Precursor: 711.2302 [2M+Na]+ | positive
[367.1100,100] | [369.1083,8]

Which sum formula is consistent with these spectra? C18H20N2O3S
Count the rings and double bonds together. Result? 10
MS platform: Bruker timsTOF Pro 2
Collision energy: 20/40/60 eV combined
CCS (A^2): 251.8
